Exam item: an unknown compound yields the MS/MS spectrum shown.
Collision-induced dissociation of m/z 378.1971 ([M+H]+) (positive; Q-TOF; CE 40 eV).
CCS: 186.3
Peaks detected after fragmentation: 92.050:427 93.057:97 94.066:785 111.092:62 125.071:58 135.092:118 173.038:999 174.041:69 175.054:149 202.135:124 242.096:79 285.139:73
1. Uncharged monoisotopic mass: 377.1885
2. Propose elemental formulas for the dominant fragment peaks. 285.139 C12H21N4O2S+; 202.135 C12H16N3+; 175.054 C6H11N2O2S+; 135.092 C8H11N2+; 111.092 C6H11N2+; 94.066 C6H8N+; 92.050 C6H6N+
3. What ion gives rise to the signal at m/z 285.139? C12H21N4O2S+
4. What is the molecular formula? C18H27N5O2S
5. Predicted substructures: tertiary amine; sulfonamide; pyridine; pyrrolidine; pyrazole
6. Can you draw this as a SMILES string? N(C)(Cc1cccnc1)CC1CCN(S(=O)(=O)c2c(C)nn(C)c2C)C1
